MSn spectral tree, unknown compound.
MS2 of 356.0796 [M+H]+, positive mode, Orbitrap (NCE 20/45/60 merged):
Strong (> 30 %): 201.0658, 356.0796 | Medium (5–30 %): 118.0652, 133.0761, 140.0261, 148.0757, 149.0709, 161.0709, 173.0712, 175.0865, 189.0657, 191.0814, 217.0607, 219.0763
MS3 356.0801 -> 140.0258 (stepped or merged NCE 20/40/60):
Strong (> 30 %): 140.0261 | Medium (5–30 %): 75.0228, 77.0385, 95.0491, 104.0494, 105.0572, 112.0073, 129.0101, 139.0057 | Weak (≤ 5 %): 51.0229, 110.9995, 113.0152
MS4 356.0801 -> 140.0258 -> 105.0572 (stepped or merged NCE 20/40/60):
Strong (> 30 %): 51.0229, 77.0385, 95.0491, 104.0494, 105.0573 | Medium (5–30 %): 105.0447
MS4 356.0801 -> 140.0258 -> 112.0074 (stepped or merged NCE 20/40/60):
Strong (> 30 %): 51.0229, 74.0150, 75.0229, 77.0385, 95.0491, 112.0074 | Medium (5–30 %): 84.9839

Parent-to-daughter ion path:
C18H15ClN3O3+ -(C11H8N2O3)-> C7H7ClN+ -(Cl)-> C7H7N+
C18H15ClN3O3+ -(C11H8N2O3)-> C7H7ClN+ -(CH2N)-> C6H5Cl+
Formula: C18H14ClN3O3
Smiles: Cc1cc(C)c2c3c(oc2n1)C(=O)N(c1cccc(Cl)c1)CC(=O)N3
